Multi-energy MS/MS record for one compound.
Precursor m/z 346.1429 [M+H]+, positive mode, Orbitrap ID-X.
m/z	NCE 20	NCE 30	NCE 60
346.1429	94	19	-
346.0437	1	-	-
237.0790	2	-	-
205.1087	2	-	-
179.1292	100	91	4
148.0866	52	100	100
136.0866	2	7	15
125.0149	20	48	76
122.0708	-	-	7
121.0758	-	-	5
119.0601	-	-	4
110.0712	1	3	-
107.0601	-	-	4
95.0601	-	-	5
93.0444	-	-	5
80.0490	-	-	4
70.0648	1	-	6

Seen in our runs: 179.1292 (C9H15N4+) tops the low-energy scan, 148.0866 (C8H10N3+) tops the high-energy scan.
Q: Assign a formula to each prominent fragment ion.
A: 179.1292 C9H15N4+, 148.0866 C8H10N3+, 136.0866 C7H10N3+, 125.0149 C7H6Cl+
Q: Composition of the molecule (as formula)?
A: C17H20ClN5O
Q: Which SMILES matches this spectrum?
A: Cc1ccc(N2CC(N(C)C(=O)NCc3ccc(Cl)cc3)C2)nn1
